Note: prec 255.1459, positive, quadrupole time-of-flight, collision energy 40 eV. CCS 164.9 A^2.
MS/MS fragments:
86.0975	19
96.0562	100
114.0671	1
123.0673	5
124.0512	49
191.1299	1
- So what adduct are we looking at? [M+H]+
- Formulas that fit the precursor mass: C11H18N4O3 (+2.9 ppm), C9H20F2N4S (+3.7 ppm), C10H23ClN2O3 (-4.3 ppm); 10 CHNOPSFCl formulas within 10 ppm
- Identify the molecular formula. C11H18N4O3
- What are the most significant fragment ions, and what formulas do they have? 124.0512 C5H6N3O+; 96.0562 C4H6N3+; 86.0975 C5H12N+
- What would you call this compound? (2S)-4-methyl-2-[2-(3-methyl-1H-1,2,4-triazol-5-yl)acetamido]pentanoic acid
- Can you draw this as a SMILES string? Cc1n[nH]c(CC(=O)NC(CC(C)C)C(=O)O)n1
